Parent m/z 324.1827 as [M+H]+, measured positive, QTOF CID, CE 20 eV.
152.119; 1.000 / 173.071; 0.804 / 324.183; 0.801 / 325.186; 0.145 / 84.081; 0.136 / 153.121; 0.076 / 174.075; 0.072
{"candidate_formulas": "C18H21N5O (+2.5 ppm), C18H29NS2 (+4.0 ppm), C15H25N5OS (-7.9 ppm), C12H26ClN5O3 (+9.3 ppm); 22 CHNOPSFCl formulas within 10 ppm", "formula": "C18H21N5O", "fragments": "173.071 C10H9N2O+, 152.119 C8H14N3+, 84.081 C5H10N+", "groups": "amide, benzene ring, piperidine, imidazole, pyrazole", "smiles": "O=C(CCc1nc2ccccc2[nH]1)N1CCCC(n2cccn2)C1"}
